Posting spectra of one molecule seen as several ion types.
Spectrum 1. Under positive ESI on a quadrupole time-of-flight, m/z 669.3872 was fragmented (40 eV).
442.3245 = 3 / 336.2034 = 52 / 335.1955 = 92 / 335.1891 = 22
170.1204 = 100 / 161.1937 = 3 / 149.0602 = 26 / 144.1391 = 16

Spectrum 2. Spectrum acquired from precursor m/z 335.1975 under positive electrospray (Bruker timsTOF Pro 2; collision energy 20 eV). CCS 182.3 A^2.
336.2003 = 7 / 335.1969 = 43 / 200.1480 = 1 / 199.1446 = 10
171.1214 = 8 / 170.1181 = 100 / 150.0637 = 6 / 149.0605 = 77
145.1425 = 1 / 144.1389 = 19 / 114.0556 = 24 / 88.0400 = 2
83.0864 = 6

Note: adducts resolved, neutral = 334.1900 from 669.3872 as [2M+H]+; 334.1902 from 335.1975 as [M+H]+.
formula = C18H26N2O4
fragments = from the [2M+H]+ precursor, 335.1955 C18H27N2O4+, 149.0602 C9H9O2+, 144.1391 C8H18NO+
smiles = CC(C)CC1COCCN1C(=O)NCc1ccc2c(c1)OCCO2
